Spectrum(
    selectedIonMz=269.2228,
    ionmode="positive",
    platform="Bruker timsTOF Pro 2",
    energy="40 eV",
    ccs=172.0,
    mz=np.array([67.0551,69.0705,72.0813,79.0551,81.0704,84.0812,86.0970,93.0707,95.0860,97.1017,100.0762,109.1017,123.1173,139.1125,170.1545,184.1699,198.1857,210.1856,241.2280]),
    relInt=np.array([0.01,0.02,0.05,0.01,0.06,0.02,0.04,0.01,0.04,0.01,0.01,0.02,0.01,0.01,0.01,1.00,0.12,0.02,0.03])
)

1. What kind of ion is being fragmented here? [M+H]+
2. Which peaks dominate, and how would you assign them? 241.2280 C14H29N2O+; 198.1857 C12H24NO+; 184.1699 C11H22NO+; 95.0860 C7H11+; 86.0970 C5H12N+; 81.0704 C6H9+; 72.0813 C4H10N+
3. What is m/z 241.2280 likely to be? C14H29N2O+
4. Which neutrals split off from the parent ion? CO (carbon monoxide) to 241.2280
5. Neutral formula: C15H28N2O2
6. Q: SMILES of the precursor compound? C(CCCC1CCOCC1)N1CCN(C)C(=O)C1C
